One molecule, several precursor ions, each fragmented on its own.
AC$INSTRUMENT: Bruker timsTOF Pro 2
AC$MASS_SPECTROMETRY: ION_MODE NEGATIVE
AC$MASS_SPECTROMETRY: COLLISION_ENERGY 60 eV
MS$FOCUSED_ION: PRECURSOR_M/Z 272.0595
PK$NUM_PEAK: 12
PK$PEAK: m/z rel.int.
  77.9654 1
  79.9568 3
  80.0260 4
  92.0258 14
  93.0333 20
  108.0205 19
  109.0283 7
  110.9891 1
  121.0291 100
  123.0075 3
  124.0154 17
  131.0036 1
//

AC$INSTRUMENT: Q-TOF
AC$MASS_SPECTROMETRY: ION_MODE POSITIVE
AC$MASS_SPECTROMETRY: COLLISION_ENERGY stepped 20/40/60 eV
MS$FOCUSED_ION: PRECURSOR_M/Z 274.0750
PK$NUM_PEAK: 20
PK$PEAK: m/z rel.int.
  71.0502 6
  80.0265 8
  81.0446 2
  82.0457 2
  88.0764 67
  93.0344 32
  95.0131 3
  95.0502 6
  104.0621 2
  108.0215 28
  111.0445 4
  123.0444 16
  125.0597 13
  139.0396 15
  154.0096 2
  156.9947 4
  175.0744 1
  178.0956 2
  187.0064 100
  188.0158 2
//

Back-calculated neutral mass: 273.0668 from 272.0595 as [M-H]-, 273.0677 from 274.0750 as [M+H]+.
formula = C11H15NO5S
fragments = from the [M+H]+ precursor, 187.0064 C7H7O4S+, 123.0444 C7H7O2+, 108.0215 C6H4O2+, 93.0344 C6H5O+, 88.0764 C4H10NO+
smiles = c1ccc(OC)c(S(=O)(=O)NC2CCOC2)c1O
